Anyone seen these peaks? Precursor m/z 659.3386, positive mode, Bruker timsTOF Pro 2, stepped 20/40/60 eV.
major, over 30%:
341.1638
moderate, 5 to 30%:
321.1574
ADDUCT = [2M+Na]+
FORMULA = C18H23FN2O2
PRECURSOR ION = C36H46F2N4NaO4+
